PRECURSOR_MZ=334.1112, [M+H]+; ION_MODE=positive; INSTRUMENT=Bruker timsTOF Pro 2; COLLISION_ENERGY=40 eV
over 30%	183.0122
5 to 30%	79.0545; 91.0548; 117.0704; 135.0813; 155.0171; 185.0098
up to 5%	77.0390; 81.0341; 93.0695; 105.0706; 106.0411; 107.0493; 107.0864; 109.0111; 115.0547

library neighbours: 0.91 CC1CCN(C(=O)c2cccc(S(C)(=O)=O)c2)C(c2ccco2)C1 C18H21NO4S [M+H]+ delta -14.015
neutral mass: 333.1035
formula: C17H19NO4S
fragments: 183.0122 C8H7O3S+; 155.0171 C7H7O2S+; 135.0813 C9H11O+
smiles: CS(=O)(=O)c1cccc(C(=O)N2CCCCC2c2ccco2)c1
